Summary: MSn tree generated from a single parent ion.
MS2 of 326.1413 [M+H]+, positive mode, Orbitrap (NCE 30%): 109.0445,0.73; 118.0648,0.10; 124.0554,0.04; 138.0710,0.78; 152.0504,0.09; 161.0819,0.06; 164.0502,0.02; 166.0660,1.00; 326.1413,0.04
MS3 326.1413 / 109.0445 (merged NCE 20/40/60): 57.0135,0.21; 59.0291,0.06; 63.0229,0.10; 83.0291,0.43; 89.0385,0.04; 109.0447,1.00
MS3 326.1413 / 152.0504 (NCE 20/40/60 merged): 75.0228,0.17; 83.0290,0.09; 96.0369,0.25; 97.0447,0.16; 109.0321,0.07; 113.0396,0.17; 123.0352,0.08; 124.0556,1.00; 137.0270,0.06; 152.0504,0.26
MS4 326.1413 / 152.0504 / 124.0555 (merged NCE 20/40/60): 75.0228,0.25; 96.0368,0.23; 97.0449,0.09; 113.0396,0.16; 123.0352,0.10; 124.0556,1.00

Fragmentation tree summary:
C17H17FN5O+, minus C10H11N5O gives C7H6F+
C17H17FN5O+, minus C9H10N4 gives C8H7FNO+, minus CO gives C7H7FN+
{"formula": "C17H16FN5O", "smiles": "Cc1ccc(-c2nnn(CC(=O)N(C)c3ccc(F)cc3)n2)cc1"}
